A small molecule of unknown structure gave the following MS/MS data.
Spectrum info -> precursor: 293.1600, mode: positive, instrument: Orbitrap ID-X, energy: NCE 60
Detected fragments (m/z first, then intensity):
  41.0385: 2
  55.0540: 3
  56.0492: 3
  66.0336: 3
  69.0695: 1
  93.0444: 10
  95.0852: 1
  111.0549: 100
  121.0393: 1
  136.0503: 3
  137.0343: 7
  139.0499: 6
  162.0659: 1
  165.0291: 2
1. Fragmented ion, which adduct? [M+H]+
2. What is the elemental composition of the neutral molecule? C14H20N4O3
3. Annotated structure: O=C(Nc1ccc(C(N)=O)nc1)NC1CCOC(C)(C)C1
4. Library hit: 5-{[(2,2-dimethyloxan-4-yl)carbamoyl]amino}pyridine-2-carboxamide
